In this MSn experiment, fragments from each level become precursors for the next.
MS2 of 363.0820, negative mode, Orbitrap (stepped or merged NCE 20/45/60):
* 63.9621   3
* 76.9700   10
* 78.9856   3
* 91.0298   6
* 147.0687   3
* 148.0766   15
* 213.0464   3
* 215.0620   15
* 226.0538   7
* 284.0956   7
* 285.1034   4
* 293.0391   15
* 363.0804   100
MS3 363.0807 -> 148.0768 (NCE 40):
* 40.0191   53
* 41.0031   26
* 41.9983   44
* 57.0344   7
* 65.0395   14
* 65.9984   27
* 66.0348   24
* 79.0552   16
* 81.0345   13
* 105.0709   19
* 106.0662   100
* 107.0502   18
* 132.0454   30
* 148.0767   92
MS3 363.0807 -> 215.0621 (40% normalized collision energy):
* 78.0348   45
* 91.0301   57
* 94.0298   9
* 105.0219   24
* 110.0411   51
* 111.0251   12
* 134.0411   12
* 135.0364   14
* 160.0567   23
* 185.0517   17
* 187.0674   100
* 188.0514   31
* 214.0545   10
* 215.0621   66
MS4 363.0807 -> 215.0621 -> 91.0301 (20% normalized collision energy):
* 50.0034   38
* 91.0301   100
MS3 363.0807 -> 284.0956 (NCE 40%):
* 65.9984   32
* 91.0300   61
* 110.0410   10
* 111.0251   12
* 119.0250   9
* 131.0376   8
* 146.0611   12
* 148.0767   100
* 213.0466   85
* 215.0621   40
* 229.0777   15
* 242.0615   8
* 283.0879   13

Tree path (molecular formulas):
C17H16FN2O4S- -(C8H6FNO3S)-> C9H10NO-
C17H16FN2O4S- -(C5H8O3S)-> C12H8FN2O-
C17H16FN2O4S- -(CH3O2S)-> C16H13FN2O2-
Adduct: [M-H]-
Formula: C17H17FN2O4S
Class: Benzoxazinones
Smiles: CC1(C)Oc2cc(NS(C)(=O)=O)ccc2N(c2ccc(F)cc2)C1=O
